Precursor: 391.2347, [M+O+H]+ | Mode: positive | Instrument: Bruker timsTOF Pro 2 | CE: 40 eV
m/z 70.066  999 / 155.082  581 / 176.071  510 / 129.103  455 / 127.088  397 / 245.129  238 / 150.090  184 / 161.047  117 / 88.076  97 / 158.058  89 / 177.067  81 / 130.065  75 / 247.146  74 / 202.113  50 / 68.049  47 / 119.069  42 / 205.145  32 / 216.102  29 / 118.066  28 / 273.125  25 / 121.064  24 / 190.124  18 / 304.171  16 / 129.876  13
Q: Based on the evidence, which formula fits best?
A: C20H30N4O3
Q: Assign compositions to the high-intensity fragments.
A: 245.129 C14H17N2O2+; 176.071 C10H10NO2+; 155.082 C7H11N2O2+; 150.090 C9H12NO+; 129.103 C6H13N2O+; 127.088 C6H11N2O+; 88.076 C4H10NO+; 70.066 C4H8N+
Q: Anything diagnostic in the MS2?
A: 70.066 = pyrrolinium (proline/pyrrolidine immonium)
Q: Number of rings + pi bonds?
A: 8
Q: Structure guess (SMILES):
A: CNC(=O)C1CCCN1C(=O)NCC(c1cccc(OC)c1)N1CCCC1
